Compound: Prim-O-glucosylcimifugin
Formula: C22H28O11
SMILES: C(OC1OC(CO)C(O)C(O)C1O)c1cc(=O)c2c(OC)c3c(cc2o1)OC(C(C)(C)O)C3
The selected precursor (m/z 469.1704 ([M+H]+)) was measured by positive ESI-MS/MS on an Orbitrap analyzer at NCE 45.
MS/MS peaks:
    mz = 57.0335; i = 24; assignment = C3H5O+
    mz = 61.0284; i = 29; assignment = C2H5O2+
    mz = 69.0334; i = 69; assignment = C4H5O+
    mz = 73.0283; i = 28; assignment = C3H5O2+
    mz = 85.0283; i = 121; assignment = C4H5O2+
    mz = 87.0440; i = 27; assignment = C4H7O2+
    mz = 97.0284; i = 37; assignment = C5H5O2+
    mz = 127.0389; i = 23; assignment = C6H7O3+
    mz = 159.0442; i = 29; assignment = C10H7O2+
    mz = 189.0548; i = 134; assignment = C11H9O3+
    mz = 219.0656; i = 50; assignment = C12H11O4+
    mz = 235.0605; i = 161; assignment = C12H11O5+
    mz = 243.1020; i = 163; assignment = C15H15O3+
    mz = 259.0605; i = 29; assignment = C14H11O5+
    mz = 261.1125; i = 377; assignment = C15H17O4+
    mz = 289.1077; i = 64; assignment = C16H17O5+
    mz = 290.1155; i = 139; assignment = C16H18O5+
    mz = 291.1234; i = 53; assignment = C16H19O5+
    mz = 307.1181; i = 999; assignment = C16H19O6+
    mz = 469.1704; i = 74; assignment = C22H29O11+
